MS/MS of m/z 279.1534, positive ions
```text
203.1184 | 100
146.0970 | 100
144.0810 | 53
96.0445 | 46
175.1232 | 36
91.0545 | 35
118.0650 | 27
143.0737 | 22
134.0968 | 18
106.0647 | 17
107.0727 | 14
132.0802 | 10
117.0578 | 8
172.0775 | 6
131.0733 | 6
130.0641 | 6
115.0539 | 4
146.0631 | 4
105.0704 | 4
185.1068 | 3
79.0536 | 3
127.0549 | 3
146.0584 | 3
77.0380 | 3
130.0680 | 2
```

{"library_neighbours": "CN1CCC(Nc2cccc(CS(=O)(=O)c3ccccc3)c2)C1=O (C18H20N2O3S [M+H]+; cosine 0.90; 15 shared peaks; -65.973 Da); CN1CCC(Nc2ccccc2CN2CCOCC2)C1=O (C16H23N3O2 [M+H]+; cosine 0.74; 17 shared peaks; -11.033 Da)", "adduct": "[M+H]+", "formula": "C15H22N2OS", "fragments": "203.1184 C12H15N2O+, 175.1232 C11H15N2+, 146.0970 C10H12N+, 144.0810 C10H10N+, 143.0737 C10H9N+, 118.0650 C8H8N+, 96.0445 C5H6NO+, 91.0545 C7H7+", "diagnostic_ions": "91.0545 = benzyl/tropylium", "smiles": "CC(C)SCc1cccc(NC2CCN(C)C2=O)c1", "instrument": "Bruker timsTOF Pro 2", "collision_energy": "stepped 20/40/60 eV", "ccs": "171.2"}
